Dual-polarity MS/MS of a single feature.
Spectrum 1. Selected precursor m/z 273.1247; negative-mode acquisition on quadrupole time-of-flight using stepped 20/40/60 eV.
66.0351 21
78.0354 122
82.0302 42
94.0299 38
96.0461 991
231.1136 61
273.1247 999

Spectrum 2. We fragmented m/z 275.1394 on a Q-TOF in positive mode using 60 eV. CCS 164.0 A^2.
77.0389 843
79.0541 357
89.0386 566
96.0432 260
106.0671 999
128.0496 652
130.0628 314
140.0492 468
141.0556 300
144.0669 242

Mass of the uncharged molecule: 274.1320 from 273.1247 as [M-H]-, 274.1321 from 275.1394 as [M+H]+.
Question: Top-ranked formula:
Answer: C15H18N2O3
Question: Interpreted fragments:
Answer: from the [M-H]- precursor, 231.1136 C13H15N2O2-, 96.0461 C5H6NO-, 94.0299 C5H4NO-, 82.0302 C4H4NO-, 78.0354 C5H4N-
Question: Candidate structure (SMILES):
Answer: CCOCc1ccc(NC(=O)Cc2cc(C)on2)cc1
Question: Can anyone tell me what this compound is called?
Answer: N-[4-(ethoxymethyl)phenyl]-2-(5-methyl-1,2-oxazol-3-yl)acetamide
